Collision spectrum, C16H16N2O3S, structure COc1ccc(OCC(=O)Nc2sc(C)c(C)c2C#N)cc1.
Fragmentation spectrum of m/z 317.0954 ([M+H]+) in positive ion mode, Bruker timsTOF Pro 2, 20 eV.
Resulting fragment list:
Strong (>30%): [137.060 [C8H9O2+]]
Medium (5-30%): [107.049 [C7H7O+]; 109.065 [C7H9O+]; 124.052 [C7H8O2+]; 153.048 [C7H9N2S+]; 165.049 [C8H9N2S+]; 193.044 [C9H9N2OS+]; 194.052 [C9H10N2OS+]]
CCS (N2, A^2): 177.6
